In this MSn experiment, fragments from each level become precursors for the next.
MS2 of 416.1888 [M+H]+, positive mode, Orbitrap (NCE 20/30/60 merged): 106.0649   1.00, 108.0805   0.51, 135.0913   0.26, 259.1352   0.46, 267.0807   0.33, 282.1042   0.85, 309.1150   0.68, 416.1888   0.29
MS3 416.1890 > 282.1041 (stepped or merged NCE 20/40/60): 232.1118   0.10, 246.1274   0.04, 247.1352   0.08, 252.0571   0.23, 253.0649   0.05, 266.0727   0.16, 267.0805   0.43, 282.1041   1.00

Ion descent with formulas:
C26H27ClN3+ -(C8H10N2)-> C18H17ClN+
formula: C26H26ClN3
smiles: Cc1cncc(CN2CCC(=C3c4ccc(Cl)cc4CCc4cccnc43)CC2)c1
name: Rupatadine
